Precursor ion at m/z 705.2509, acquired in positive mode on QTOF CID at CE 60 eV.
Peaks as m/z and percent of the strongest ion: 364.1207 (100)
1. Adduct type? [2M+Na]+
2. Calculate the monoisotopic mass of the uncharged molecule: 341.1310
3. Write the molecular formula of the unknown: C17H19N5OS
4. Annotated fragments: 364.1207 C17H19N5NaOS+
